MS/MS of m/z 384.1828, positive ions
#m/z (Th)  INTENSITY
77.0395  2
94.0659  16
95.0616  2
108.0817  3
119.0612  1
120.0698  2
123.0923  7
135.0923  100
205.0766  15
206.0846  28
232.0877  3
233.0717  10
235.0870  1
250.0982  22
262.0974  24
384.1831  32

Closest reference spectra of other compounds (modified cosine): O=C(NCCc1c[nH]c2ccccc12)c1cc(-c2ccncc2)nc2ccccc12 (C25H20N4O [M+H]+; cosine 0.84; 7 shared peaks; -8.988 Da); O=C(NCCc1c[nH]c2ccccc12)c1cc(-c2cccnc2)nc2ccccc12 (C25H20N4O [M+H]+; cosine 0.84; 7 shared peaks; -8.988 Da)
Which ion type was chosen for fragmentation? [M+H]+
Formula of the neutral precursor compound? C23H21N5O
Functional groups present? amide; benzene ring; pyridine; pyrazole
Canonical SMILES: Cn1nc(C2CC2)cc1CNC(=O)c1cc(-c2ccncc2)nc2ccccc12
Instrument: Bruker timsTOF Pro 2
Energy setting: 40 eV
CCS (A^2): 197.2
